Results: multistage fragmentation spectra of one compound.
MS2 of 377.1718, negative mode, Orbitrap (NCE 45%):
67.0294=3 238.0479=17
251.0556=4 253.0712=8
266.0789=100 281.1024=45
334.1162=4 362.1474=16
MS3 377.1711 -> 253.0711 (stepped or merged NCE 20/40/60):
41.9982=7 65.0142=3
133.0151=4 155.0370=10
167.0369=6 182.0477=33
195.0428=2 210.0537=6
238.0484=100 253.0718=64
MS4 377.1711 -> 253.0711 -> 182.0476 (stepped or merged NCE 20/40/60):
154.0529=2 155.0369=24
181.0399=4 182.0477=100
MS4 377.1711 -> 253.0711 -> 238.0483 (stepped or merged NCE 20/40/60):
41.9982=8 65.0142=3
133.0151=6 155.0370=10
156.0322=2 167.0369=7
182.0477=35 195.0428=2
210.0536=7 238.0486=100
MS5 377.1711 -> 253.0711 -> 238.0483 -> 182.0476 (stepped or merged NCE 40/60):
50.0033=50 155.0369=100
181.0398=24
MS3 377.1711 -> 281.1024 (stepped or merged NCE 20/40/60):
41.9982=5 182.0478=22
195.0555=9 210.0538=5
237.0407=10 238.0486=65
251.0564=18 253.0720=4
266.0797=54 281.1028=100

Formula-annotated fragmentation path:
C20H21N6O2- -(C7H12N2)-> C13H9N4O2- -(CH3)-> C12H6N4O2- -(CN2O)-> C11H6N2O-
C20H21N6O2- -(C5H8N2)-> C15H13N4O2-
adduct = [M-H]-
formula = C20H22N6O2
smiles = CCn1nccc1C(=O)Nc1cc(-c2cc3c(OC)cccc3n2CC)[nH]n1
